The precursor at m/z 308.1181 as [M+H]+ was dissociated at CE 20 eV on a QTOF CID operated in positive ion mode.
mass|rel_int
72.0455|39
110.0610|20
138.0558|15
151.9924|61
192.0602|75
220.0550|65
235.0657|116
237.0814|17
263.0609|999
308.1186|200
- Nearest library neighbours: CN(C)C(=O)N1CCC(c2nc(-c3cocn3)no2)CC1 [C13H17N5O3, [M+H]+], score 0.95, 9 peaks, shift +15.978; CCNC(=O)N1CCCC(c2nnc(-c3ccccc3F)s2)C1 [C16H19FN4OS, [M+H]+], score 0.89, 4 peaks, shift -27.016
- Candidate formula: C13H17N5O2S
- Molecular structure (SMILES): CN(C)C(=O)N1CCC(c2nc(-c3cscn3)no2)CC1
